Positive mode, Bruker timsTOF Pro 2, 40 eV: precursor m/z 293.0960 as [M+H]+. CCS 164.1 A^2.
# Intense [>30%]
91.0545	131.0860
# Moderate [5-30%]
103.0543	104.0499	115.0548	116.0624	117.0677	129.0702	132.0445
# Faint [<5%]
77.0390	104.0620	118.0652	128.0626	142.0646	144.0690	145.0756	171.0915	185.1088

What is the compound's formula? C14H16N2O3S. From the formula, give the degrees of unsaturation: 8. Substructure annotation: sulfone; benzene ring. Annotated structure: CS(=O)(=O)Cc1noc(C(c2ccccc2)C2CC2)n1.
